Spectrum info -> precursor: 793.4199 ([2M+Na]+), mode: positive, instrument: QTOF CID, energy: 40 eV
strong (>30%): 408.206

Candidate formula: C22H28FN3O2. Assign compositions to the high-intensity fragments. 408.206 C22H28FN3NaO2+.
